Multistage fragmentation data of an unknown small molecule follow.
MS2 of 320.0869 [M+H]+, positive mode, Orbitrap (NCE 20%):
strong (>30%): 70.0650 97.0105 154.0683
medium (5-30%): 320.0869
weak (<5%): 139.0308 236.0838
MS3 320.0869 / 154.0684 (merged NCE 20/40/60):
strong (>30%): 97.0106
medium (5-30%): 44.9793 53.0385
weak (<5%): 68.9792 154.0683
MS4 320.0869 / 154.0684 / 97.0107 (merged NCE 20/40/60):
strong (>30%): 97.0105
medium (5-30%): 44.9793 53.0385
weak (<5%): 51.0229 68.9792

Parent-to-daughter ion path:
C17H19ClNOS+, minus C9H7ClO gives C8H12NS+, minus C3H7N gives C5H5S+
Best-fit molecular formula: C17H18ClNOS. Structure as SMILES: O=C(CCc1cccc(Cl)c1)N(Cc1ccsc1)C1CC1.
